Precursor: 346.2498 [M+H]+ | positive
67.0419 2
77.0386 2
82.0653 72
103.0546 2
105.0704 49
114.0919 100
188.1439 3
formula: C20H31N3O2
fragments: 188.1439 C13H18N+, 114.0919 C6H12NO+, 105.0704 C8H9+, 82.0653 C5H8N+
name: (2S,4S)-4-methoxy-1-methyl-N-{1-[(2-methylphenyl)methyl]piperidin-4-yl}pyrrolidine-2-carboxamide
smiles: COC1CC(C(=O)NC2CCN(Cc3ccccc3C)CC2)N(C)C1
instrument: Bruker timsTOF Pro 2
collision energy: 40 eV
ccs: 182.9
